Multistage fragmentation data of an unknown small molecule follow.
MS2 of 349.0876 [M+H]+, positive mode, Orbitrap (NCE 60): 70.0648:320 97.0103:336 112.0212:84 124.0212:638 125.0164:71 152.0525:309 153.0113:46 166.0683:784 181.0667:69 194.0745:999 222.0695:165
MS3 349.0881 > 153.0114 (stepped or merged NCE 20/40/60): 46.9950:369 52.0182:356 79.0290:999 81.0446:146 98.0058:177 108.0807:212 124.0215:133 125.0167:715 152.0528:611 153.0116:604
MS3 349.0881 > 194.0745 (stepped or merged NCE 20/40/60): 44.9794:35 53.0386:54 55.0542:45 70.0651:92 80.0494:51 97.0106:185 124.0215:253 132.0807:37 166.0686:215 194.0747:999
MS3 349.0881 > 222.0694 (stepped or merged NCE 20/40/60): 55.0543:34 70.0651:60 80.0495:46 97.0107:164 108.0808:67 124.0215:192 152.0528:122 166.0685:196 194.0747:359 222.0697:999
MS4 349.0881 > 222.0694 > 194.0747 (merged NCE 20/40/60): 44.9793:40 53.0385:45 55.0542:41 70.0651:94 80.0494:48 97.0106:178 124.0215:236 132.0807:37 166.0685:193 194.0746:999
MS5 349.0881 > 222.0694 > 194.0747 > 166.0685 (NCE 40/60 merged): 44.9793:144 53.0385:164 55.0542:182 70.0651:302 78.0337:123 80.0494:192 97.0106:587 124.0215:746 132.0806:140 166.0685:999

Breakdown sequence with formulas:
C16H18ClN4OS+ -(C10H13ClN2)-> C6H5N2OS+
C16H18ClN4OS+ -(C7H6ClNO)-> C9H12N3S+
C16H18ClN4OS+ -(C6H6ClN)-> C10H12N3OS+ -(CO)-> C9H12N3S+ -(N2)-> C9H12NS+
Molecular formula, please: C16H17ClN4OS
Give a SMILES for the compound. O=C(CSc1ccc(N2CCCC2)nn1)Nc1ccc(Cl)cc1
Molecule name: N~1~-(4-CHLOROPHENYL)-2-{[6-(1-PYRROLIDINYL)-3-PYRIDAZINYL]SULFANYL}ACETAMIDE
